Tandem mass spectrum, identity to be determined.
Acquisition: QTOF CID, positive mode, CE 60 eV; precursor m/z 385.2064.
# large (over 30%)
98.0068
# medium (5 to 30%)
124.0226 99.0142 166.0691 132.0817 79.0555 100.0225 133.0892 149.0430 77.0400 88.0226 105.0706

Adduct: [M+H]+
Formula: C21H28N4OS
Smiles: O=C(Nc1ccccc1)NC1CCN(Cc2cnc(C3CCCC3)s2)CC1
